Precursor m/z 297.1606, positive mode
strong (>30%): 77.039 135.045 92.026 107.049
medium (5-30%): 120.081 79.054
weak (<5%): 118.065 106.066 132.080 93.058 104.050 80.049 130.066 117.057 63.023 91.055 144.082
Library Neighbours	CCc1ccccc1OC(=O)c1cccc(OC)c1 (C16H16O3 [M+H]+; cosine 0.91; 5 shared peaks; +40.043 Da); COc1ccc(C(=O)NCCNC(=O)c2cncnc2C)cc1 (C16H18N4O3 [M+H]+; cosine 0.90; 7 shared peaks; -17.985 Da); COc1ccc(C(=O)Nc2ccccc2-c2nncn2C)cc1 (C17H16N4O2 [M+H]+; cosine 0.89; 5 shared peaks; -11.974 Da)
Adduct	[M+H]+
Formula	C18H20N2O2
Groups	amide, methoxy, benzene ring, pyridine, piperidine
Smiles	COc1ccc(C(=O)N2CCC(c3ccncc3)CC2)cc1
Instrument	Bruker timsTOF Pro 2
Collision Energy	60 eV
Ccs	181.9
